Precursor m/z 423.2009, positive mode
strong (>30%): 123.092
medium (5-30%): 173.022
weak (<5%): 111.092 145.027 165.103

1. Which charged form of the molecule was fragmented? [M+H]+
2. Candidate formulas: C21H25F3N4O2 (+1.6 ppm), C23H26N4O4 (-4.2 ppm), C22H34Cl2F2O (-4.4 ppm), C19H34O8S (-9.0 ppm), C22H37Cl2FS (-9.7 ppm); 132 CHNOPSFCl formulas within 10 ppm
3. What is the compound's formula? C21H25F3N4O2
4. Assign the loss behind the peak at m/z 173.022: C13H22N4O
5. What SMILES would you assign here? Cc1nn(C)c(C)c1CCC(=O)N1CCN(C(=O)c2cccc(C(F)(F)F)c2)CC1
6. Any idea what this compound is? 1-{4-[3-(trifluoromethyl)benzoyl]piperazin-1-yl}-3-(1,3,5-trimethyl-1H-pyrazol-4-yl)propan-1-one
7. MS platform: Bruker timsTOF Pro 2
8. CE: 60 eV
9. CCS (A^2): 182.0
